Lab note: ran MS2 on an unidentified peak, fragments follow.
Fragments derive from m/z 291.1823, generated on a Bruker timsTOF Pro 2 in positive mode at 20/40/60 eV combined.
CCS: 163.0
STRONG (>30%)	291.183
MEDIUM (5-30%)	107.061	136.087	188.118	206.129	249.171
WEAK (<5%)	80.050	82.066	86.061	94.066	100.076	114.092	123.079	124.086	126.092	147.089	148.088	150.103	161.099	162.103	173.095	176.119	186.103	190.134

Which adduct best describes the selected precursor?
[M+H]+
State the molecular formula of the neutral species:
C15H22N4O2
Identify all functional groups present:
amide; aniline nitrogen; piperidine; morpholine; pyrimidine
Identify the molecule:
1-[6-(4,5-dimethylpyrimidin-2-yl)-octahydro-2H-pyrido[4,3-b][1,4]oxazin-4-yl]ethan-1-one
Connectivity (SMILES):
CC(=O)N1CCOC2CCN(c3ncc(C)c(C)n3)CC21
